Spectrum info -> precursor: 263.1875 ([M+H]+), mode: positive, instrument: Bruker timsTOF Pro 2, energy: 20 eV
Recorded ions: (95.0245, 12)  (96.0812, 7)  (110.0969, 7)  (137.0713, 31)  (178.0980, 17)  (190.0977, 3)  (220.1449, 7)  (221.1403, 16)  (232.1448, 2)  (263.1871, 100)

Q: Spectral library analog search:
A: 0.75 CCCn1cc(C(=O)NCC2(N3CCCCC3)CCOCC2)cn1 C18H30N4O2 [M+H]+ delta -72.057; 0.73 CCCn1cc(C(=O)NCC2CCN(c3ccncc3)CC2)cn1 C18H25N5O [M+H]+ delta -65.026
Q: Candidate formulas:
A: C14H22N4O (+3.3 ppm), C13H26O5 (+8.4 ppm), C7H19FN10 (+9.2 ppm), C11H26N4OS (-9.6 ppm); 8 CHNOPSFCl formulas within 10 ppm
Q: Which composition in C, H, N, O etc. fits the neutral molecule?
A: C14H22N4O
Q: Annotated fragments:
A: 221.1403 C11H17N4O+, 178.0980 C9H12N3O+, 137.0713 C7H9N2O+
Q: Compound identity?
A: 2-methyl-6-[1-(propan-2-yl)-1H-pyrazole-5-carbonyl]-2,6-diazaspiro[3.4]octane
Q: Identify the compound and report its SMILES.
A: CC(C)n1nccc1C(=O)N1CCC2(CN(C)C2)C1
